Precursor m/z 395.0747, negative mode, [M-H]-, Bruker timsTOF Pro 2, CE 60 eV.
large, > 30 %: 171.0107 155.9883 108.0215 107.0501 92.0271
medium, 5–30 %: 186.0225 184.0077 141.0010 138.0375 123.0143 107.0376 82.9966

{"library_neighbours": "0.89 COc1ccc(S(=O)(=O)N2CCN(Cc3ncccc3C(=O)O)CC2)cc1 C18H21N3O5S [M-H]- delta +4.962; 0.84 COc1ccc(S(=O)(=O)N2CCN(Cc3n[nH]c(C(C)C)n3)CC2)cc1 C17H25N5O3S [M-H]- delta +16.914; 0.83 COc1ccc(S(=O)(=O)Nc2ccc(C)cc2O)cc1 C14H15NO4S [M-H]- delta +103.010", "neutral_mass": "396.0814", "formula": "C17H20N2O5S2", "fragments": "171.0107 C7H7O3S-; 155.9883 C6H4O3S-; 141.0010 C6H5O2S-; 107.0501 C7H7O-; 92.0271 C6H4O-", "smiles": "COc1ccc(S(=O)(=O)N2CCN(Cc3ccsc3C(=O)O)CC2)cc1"}
